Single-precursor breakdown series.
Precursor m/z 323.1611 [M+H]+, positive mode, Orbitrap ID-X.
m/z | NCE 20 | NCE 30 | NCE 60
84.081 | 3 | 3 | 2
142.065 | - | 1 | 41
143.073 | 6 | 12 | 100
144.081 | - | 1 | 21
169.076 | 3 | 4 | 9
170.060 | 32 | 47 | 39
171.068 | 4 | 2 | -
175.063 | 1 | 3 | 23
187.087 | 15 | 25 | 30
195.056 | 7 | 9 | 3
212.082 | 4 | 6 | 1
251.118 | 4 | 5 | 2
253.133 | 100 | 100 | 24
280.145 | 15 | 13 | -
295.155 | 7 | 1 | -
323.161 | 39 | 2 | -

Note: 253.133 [C16H17N2O+] is the top peak at low CE, replaced by 143.073 [C10H9N+] once the energy is high.
FRAGMENTS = 253.133 C16H17N2O+, 187.087 C11H11N2O+, 170.060 C11H8NO+, 144.081 C10H10N+, 143.073 C10H9N+, 142.065 C10H8N+
FORMULA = C17H18N6O
SMILES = Cc1ccnc2ccc(C(=O)NC3(c4nn[nH]n4)CCCC3)cc12
